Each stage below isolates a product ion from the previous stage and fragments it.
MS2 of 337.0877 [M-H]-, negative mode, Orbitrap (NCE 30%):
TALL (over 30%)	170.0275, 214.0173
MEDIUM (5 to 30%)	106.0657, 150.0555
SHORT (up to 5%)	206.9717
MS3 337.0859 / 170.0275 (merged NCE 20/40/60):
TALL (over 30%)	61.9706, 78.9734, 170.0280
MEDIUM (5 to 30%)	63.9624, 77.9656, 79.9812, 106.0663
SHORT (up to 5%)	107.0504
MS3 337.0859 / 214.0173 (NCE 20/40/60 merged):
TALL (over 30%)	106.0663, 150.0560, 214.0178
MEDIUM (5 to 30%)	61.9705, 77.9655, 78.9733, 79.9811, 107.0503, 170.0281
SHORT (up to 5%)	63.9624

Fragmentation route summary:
C15H17N2O5S-, minus C8H9NO3 gives C7H8NO2S-
C15H17N2O5S-, minus C7H9NO gives C8H8NO4S-
Question: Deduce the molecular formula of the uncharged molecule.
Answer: C15H18N2O5S
Question: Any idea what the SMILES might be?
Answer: CC(NS(=O)(=O)c1ccc(C(=O)O)cc1C)c1c(C)noc1C
